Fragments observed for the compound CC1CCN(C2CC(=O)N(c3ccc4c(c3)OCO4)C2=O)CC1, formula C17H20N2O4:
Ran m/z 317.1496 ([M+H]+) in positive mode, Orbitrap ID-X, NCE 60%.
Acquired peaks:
[55.0175] 5
[55.0539] 4
[56.0492] 4
[58.0648] 5
[84.0803] 7
[106.0283] 12
[126.1272] 40
[134.0232] 100
[136.0389] 6
[138.0909] 17
[152.1065] 33
[164.0338] 23
